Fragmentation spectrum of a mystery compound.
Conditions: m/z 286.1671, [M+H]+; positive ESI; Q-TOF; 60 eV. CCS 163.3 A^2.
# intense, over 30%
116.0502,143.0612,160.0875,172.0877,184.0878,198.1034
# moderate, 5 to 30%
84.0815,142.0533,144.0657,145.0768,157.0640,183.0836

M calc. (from [M+H]+): 286.1671 - 1.0073 = 285.1598 Da
14 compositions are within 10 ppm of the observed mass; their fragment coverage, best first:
C15H19N5O +3.0 ppm, 93%
C10H19F4N5 +7.6 ppm, 27%
C12H20FN5O2 -1.0 ppm, 12%
C13H24N3O2P -2.8 ppm, 9%
C14H23NO5 +7.7 ppm, 9%
Top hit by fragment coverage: C15H19N5O [+3.0 ppm, RDBE 9]
Reading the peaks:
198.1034 C12H12N3+, loss of C3H8N2O
184.0878 C11H10N3+, loss of C4H10N2O
172.0877 C10H10N3+, loss of C5H10N2O
160.0875 C9H10N3+, loss of C6H10N2O
145.0768 C9H9N2+, loss of C6H11N3O
143.0612 C9H7N2+, loss of C6H13N3O
84.0815 C5H10N+, loss of C10H10N4O; tetrahydropyridinium (piperidine type)
Assign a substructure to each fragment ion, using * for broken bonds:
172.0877 *C(*)Nc1ncnc2c(C)cccc12
160.0875 *Nc1ncnc2c(C)cccc12
145.0768 *c1ncnc2c(C)cccc12
143.0612 *c1ncnc2c(C)cccc12
With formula C15H19N5O, the structure that explains the spectrum is Cc1cccc2c(NC3CCCN(C(N)=O)C3)ncnc12.
